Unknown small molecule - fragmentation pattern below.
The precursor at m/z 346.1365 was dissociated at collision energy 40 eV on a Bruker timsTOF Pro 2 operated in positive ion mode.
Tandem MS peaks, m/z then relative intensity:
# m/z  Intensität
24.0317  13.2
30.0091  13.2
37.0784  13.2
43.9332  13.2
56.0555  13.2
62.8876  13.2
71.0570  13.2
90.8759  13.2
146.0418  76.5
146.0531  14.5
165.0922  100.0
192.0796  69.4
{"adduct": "[M+H]+", "precursor_ion": "C18H18F2N3O2+", "formula": "C18H17F2N3O2", "rdbe": "11", "groups": "amide, aniline nitrogen, benzene ring, pyrrolidine, aryl fluoride", "name": "N-(3-carbamoyl-4-fluorophenyl)-3-fluoro-4-(pyrrolidin-1-yl)benzamide", "smiles": "c1c(NC(=O)c2ccc(N3CCCC3)c(F)c2)ccc(F)c1C(N)=O"}
